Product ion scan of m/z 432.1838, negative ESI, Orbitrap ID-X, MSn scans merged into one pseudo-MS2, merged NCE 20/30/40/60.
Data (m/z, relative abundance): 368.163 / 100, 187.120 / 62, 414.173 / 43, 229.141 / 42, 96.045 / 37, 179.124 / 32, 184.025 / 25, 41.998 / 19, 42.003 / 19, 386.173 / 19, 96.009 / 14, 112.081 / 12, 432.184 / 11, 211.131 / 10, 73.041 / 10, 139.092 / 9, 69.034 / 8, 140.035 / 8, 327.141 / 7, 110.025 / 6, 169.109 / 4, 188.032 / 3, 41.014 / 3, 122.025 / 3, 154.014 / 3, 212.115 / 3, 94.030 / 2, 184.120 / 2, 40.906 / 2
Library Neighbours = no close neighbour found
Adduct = [M-H]-
Candidate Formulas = C14H31N3O12 (+0.7 ppm), C25H28N3O2P (-1.9 ppm), C15H27N7O8 (-2.4 ppm), C17H30F3NO8 (-2.9 ppm); 66 CHNOPSFCl formulas within 5 ppm
Formula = C15H27N7O8
Fragments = 414.173 C15H24N7O7-; 229.141 C8H17N6O2-; 96.045 C5H6NO-
Diagnostic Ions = 41.998 = cyanate
Class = Organic acids and derivatives > Carboxylic acids and derivatives > Amino acids, peptides, and analogues
Smiles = NC(N)=NCCCC(N)C(=O)NCC(=O)NC(CC(=O)O)C(=O)NC(CO)C(=O)O
Name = Arg-gly-asp-ser
